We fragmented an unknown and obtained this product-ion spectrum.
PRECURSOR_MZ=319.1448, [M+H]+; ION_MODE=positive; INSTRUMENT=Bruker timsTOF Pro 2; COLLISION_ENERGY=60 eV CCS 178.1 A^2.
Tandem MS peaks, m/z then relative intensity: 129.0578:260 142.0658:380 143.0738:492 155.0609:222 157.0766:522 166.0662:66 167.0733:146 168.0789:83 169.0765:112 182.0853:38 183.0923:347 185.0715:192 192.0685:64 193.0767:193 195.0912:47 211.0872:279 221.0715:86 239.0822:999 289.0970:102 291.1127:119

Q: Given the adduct [M+H]+, what is the neutral mass? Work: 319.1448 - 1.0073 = 318.1375 Da.
Note: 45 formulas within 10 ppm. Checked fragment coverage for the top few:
C8H21F2N6O3P -1.8 ppm, 88%
C20H18N2O2 +2.2 ppm, 97%
C15H19ClN6 +4.9 ppm, 92%
C8H24FN6O2PS -8.8 ppm, 89%
The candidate C20H18N2O2 wins on explained fragment intensity; error +2.2 ppm, RDBE 13.
The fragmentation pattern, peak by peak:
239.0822 C14H11N2O2+, loss of C6H8
211.0872 C13H11N2O+, loss of C7H8O
183.0923 C12H11N2+, loss of C8H8O2
157.0766 C10H9N2+, loss of C10H10O2
143.0738 C10H9N+, loss of C10H10NO2
142.0658 C10H8N+, loss of C10H11NO2
129.0578 C9H7N+, loss of C11H12NO2
Fragment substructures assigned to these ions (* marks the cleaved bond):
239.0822 *C1C(=O)N(Cc2ccc3ncccc3c2)C(=O)C1*
157.0766 *N(*)Cc1ccc2ncccc2c1
143.0738 *Cc1ccc2ncccc2c1
142.0658 *Cc1ccc2ncccc2c1
So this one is 4-[(quinolin-6-yl)methyl]-4-azatricyclo[5.2.2.0,2,6]undec-8-ene-3,5-dione, C20H18N2O2, with SMILES O=C1C2C3C=CC(CC3)C2C(=O)N1Cc1ccc2ncccc2c1.
